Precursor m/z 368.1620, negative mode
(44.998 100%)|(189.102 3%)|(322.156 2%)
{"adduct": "[M+HCOO]-", "candidate_formulas": "C10H23FN7O2P (+1.0 ppm), C19H21N3O2 (+1.3 ppm), C11H22F5N3O2 (+1.8 ppm), C17H26NO3P (-3.8 ppm), C14H22ClN7 (+3.9 ppm); 15 CHNOPSFCl formulas within 5 ppm", "formula": "C19H21N3O2", "smiles": "c1cccc(CNC(=O)Nc2cccc3c2ccn3CCOC)c1", "instrument": "Orbitrap ID-X", "collision_energy": "NCE 20"}
